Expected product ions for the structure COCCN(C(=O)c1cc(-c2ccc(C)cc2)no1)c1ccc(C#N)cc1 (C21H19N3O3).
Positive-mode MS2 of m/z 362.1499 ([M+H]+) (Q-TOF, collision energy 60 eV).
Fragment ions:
peak_mz | Height | assignment
:--- | :--- | :---
91.0548 | 1000 | C7H7+
130.0656 | 641 | C9H8N+
145.0763 | 443 | C9H9N2+
158.0605 | 243 | C10H8NO+
103.0549 | 235 | 
143.0607 | 162 | C9H7N2+
128.0501 | 160 | C9H6N+
77.0392 | 139 | C6H5+
104.0510 | 117 | C7H6N+
118.0653 | 103 | C8H8N+
116.0500 | 97 | C8H6N+
117.0517 | 92 | 
102.0340 | 73 | C7H4N+
119.0614 | 41 | C7H7N2+
65.0394 | 32 | 
173.0709 | 31 | C10H9N2O+
101.0389 | 29 | 
90.0346 | 24 | 
89.0394 | 23 | C7H5+
79.0546 | 22 | C6H7+
Ion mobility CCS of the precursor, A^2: 195.8
